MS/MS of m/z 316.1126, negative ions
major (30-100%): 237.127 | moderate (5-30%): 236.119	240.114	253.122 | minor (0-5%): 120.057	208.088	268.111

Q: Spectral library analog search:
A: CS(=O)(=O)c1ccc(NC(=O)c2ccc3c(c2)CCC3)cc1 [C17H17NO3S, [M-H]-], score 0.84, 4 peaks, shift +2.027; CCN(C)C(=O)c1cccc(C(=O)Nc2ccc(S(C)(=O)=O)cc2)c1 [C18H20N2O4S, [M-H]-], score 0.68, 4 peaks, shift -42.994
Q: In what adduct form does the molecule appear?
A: [M-H]-
Q: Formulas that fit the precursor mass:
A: C16H19N3O2S (+0.2 ppm), C16H16F5N (-1.3 ppm), C14H21FNO4P (+2.1 ppm), C11H22F3N3S2 (-2.7 ppm); 24 CHNOPSFCl formulas within 5 ppm
Q: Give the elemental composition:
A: C16H19N3O2S
Q: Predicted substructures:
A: sulfone; aniline nitrogen; benzene ring; pyrimidine
Q: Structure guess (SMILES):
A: C1CC1c1nc(CC)cc(Nc2ccc(S(C)(=O)=O)cc2)n1
Q: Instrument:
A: Orbitrap ID-X
Q: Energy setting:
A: 60% (normalized)
